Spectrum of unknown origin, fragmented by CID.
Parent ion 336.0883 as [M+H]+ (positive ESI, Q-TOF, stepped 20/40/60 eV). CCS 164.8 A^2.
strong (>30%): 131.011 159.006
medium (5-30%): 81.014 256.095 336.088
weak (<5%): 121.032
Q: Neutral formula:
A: C14H16F3NO3S
Q: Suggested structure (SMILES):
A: CC(CS(C)(=O)=O)N(C(=O)c1cc(F)c(F)c(F)c1)C1CC1
